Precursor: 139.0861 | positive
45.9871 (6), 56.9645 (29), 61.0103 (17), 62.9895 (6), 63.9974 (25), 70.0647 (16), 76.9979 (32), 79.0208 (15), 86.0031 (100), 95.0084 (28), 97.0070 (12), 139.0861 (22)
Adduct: [M+H-H2O]+
Formula: C7H12N2O2
Instrument: Orbitrap ID-X
Collision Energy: NCE 45
